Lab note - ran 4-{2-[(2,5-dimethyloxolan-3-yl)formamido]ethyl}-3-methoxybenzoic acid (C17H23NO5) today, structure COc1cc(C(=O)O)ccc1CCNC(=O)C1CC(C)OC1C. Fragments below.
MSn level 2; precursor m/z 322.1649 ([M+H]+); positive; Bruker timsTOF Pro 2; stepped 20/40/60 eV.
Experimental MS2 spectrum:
322.1660 47
304.1550 37
222.0769 16
196.0976 43
179.0709 100
178.0869 7
164.0476 7
161.0605 24
149.0602 14
135.0809 10
133.0654 6
131.0494 9
127.0762 4
105.0705 30
103.0546 19
91.0550 4
83.0864 5
83.0497 32
79.0549 18
77.0393 15
